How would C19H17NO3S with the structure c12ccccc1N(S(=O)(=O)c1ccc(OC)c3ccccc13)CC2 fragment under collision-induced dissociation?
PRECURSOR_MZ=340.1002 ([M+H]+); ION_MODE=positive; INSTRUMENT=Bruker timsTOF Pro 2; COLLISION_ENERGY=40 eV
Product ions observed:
91.0543/0.029
118.0655/0.430
119.0733/1.000
127.0548/0.025
145.0653/0.025
157.0651/0.140
173.0603/0.115
CCS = 169.8
